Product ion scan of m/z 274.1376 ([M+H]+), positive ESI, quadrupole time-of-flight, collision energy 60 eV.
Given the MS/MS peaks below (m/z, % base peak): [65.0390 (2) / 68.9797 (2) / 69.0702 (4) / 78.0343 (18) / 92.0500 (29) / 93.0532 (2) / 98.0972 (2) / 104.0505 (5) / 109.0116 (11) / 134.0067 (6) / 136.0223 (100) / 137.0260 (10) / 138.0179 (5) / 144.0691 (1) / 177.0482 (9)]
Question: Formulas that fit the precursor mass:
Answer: C9H18F3N3O3 (+1.1 ppm), C15H19N3S (+1.3 ppm), C11H22ClF2NO2 (-1.4 ppm), C14H24ClNS (-5.4 ppm), C17H17F2N (-9.5 ppm); 16 CHNOPSFCl formulas within 10 ppm
Question: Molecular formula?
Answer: C15H19N3S
Question: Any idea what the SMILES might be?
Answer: c1ccc(-c2csc(CCNC3CCCC3)n2)nc1
